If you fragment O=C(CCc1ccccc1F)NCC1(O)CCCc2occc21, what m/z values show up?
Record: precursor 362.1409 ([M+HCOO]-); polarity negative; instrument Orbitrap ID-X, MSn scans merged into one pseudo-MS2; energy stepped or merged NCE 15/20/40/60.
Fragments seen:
+++ [above 30% of base peak]	44.998
++ [5-30%]	146.061 [C9H8NO-]	135.045 [C8H7O2-]	316.134 [C18H19FNO3-]	160.077 [C10H10NO-]
+ [below 5%]	144.045 [C9H6NO-]	296.128 [C18H18NO3-]	107.050 [C7H7O-]
